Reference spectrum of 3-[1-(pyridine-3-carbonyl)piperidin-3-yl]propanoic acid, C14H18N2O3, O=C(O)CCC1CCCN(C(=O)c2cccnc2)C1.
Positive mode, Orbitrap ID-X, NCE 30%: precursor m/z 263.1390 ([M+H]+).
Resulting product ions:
106.0284; 999 (C6H4NO+) / 263.1387; 380 (C14H19N2O3+) / 108.0439; 201 (C6H6NO+) / 156.1015; 171 (C8H14NO2+) / 201.1020; 52 (C12H13N2O+)
